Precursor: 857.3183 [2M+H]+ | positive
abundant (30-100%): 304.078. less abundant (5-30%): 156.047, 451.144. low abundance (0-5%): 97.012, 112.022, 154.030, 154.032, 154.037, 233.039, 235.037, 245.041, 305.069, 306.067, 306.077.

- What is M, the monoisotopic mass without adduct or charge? 428.1552
- Formula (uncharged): C18H28N4O4S2
- Main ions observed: 304.078 C11H18N3O3S2+; 156.047 C7H10NOS+; 154.032 C7H8NOS+
- SMILES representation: CC(=O)NCc1ccc(S(=O)(=O)N2CCN(C(=O)NC3CCCCC3)CC2)s1
- Which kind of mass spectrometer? Bruker timsTOF Pro 2
- Energy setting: 60 eV
- CCS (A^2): 274.5
